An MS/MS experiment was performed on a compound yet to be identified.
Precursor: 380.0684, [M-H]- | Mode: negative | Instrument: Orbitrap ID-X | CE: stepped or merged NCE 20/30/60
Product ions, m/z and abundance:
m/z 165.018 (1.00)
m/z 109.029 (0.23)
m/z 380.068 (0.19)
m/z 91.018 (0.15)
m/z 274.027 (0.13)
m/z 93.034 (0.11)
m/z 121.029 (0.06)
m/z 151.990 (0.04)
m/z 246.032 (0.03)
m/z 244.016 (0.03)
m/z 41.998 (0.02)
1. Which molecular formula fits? C21H16ClNO4
2. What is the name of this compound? N-{4-chloro-2-[hydroxy(phenyl)methyl]phenyl}-1,3-benzodioxole-5-carboxamide
3. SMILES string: O=C(Nc1ccc(Cl)cc1C(O)c1ccccc1)c1ccc2c(c1)OCO2
